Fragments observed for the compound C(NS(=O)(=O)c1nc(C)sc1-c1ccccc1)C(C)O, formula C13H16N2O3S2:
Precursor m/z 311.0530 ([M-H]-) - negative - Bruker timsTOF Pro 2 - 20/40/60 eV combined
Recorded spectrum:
M/Z|relative abundance
311.0533|100
174.0387|44
253.0119|40
147.0155|23
116.0507|16
136.0078|16
190.0340|16
133.0121|12
140.0506|8
77.9655|8
247.0918|7
149.0071|6
